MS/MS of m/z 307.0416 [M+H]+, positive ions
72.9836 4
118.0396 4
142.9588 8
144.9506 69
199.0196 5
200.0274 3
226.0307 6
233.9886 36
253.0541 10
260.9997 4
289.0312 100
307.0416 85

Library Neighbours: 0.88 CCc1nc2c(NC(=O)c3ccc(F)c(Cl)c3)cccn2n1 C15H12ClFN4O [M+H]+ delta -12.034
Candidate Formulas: C13H11ClN4OS (+0.4 ppm), C18H10O3S (-2.4 ppm), C9H10N2O10 (+2.5 ppm), C9H12FN4O3PS (-2.8 ppm), C10H12ClFN4O2S (-3.4 ppm); 39 CHNOPSFCl formulas within 5 ppm
Formula: C13H11ClN4OS
Precursor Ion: C13H12ClN4OS+
Smiles: c1(CC)nc2c(NC(=O)c3ccc(Cl)s3)cccn2n1
Name: 5-CHLORO-N-{2-ETHYL-[1,2,4]TRIAZOLO[1,5-A]PYRIDIN-8-YL}THIOPHENE-2-CARBOXAMIDE
Instrument: Orbitrap ID-X
Collision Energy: stepped or merged NCE 20/30/60
